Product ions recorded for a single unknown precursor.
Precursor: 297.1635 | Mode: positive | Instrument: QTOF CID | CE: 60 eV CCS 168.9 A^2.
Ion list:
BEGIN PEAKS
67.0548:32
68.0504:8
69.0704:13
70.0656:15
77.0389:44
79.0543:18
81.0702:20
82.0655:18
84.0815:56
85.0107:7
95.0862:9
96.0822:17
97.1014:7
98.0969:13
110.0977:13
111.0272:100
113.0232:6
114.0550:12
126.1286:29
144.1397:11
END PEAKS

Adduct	[M+H]+
Formula	C15H24N2O2S
Smiles	CCC1(CO)CCN(C(=O)NCCc2ccsc2)CC1
